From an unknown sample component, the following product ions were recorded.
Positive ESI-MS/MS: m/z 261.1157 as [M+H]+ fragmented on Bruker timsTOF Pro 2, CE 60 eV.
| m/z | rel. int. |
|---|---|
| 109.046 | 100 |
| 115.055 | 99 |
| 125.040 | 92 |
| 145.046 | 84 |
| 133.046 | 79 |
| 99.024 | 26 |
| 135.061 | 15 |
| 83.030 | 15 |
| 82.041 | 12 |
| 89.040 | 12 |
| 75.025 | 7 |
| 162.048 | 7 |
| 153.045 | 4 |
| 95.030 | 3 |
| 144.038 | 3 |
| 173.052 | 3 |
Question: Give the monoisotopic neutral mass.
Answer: 260.1073
Question: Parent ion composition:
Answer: C13H14FN4O+
Question: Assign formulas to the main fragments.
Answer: 145.046 C10H6F+, 135.061 C9H8F+, 133.046 C9H6F+, 109.046 C7H6F+, 95.030 C6H4F+
Question: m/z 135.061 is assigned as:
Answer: C9H8F+
Question: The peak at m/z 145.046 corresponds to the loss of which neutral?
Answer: C3H8N4O
Question: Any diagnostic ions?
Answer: 109.046 = fluorobenzyl
Question: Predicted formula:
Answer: C13H13FN4O
Question: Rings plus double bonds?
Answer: 9
Question: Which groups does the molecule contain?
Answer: amide; benzene ring; aryl fluoride
Question: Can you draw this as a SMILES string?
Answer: O=C(NCc1ncn[nH]1)C1CC1c1ccc(F)cc1
Question: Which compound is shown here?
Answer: (1R,2R)-2-(4-fluorophenyl)-N-[(4H-1,2,4-triazol-3-yl)methyl]cyclopropane-1-carboxamide
